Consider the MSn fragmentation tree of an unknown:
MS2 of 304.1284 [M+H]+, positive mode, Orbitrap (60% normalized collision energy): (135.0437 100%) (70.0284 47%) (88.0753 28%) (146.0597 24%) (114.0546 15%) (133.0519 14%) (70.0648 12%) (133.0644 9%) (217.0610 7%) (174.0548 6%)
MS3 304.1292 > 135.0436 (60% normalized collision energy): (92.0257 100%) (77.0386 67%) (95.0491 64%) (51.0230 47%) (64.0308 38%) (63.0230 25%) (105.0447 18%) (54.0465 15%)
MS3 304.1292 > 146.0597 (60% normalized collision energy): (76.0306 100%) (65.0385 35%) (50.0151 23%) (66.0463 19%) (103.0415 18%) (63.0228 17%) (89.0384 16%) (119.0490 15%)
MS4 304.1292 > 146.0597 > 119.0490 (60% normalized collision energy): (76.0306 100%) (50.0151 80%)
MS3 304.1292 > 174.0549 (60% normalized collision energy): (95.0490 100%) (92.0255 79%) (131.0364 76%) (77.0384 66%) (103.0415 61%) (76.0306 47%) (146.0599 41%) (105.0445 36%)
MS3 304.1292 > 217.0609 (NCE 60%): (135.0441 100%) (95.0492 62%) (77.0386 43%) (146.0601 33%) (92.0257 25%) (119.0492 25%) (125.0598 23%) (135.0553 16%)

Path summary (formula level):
C15H18N3O4+ -(C5H10N2O2)-> C10H8NO2+
C15H18N3O4+ -(C4H9NO)-> C11H9N2O3+
{"formula": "C15H17N3O4", "smiles": "COc1ccc(-c2nnc(CC(=O)N3CCOCC3)o2)cc1", "name": "2-[5-(4-METHOXYPHENYL)-1,3,4-OXADIAZOL-2-YL]-1-(MORPHOLIN-4-YL)ETHAN-1-ONE"}
